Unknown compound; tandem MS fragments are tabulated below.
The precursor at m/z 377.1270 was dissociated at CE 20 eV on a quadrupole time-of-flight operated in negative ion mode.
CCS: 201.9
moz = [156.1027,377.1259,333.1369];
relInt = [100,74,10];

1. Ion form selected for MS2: [M-H]-
2. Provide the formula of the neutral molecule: C19H23ClN2O4
3. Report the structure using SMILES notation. O=C(O)CCC1CCCN(C(=O)C2CCN(c3ccc(Cl)cc3)C2=O)C1
